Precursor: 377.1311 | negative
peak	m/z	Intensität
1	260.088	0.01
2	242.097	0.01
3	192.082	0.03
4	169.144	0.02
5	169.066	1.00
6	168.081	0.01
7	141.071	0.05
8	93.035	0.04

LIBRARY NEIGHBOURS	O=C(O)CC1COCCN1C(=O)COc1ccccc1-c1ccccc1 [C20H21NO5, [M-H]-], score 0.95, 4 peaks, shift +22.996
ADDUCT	[M-H]-
FORMULA	C22H19FN2O3
FRAGMENTS	169.066 C12H9O-; 141.071 C11H9-; 93.035 C6H5O-
SMILES	O=C(N)c1cc(NC(=O)C(C)Oc2ccc(-c3ccccc3)cc2)ccc1F
INSTRUMENT	Bruker timsTOF Pro 2
COLLISION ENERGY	60 eV
CCS	200.9
